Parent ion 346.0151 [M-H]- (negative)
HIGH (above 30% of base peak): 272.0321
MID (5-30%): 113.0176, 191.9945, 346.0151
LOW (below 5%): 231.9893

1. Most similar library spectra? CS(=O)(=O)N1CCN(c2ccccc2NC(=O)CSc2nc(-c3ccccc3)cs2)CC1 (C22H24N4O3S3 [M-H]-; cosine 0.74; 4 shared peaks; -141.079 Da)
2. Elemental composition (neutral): C15H13N3OS3
3. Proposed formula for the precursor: C15H12N3OS3-
4. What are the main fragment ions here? 231.9893 C11H6NOS2-, 191.9945 C9H6NS2-, 113.0176 C4H5N2S-
5. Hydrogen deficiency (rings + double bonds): 11
6. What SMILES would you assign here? Cc1csc(NC(=O)CSc2nc(-c3ccccc3)cs2)n1
7. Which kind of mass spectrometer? Orbitrap ID-X
8. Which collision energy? NCE 20
